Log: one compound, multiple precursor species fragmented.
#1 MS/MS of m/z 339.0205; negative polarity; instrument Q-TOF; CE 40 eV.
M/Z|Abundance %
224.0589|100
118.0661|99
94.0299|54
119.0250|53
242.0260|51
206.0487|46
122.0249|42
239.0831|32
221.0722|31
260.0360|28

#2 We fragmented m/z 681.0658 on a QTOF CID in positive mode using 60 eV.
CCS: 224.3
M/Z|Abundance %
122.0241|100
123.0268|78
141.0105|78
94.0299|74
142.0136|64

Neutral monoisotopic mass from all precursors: 340.0278 from 339.0205 as [M-H]-; 340.0293 from 681.0658 as [2M+H]+.
- So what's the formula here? C14H13ClN2O4S
- Label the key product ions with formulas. from the [M-H]- precursor, 224.0589 C13H8N2O2-, 122.0249 C6H4NO2-, 119.0250 C6H3N2O-, 94.0299 C5H4NO-
- Give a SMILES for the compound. CS(=O)(=O)c1ccc(CNC(=O)c2ncccc2O)cc1Cl
